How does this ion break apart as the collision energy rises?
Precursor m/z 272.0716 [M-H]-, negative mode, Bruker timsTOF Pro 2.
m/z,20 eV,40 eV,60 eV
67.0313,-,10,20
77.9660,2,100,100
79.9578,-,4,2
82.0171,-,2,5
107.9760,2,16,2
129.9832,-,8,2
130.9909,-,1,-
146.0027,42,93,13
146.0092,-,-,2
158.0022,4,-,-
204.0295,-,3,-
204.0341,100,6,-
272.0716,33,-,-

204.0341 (C7H10NO4S-) rules the low-energy spectrum, and 77.9660 (NO2S-) rules the high-energy one.
FORMULA	C10H15N3O4S
SMILES	O=C(O)C1(CNS(=O)(=O)c2c[nH]cn2)CCCC1
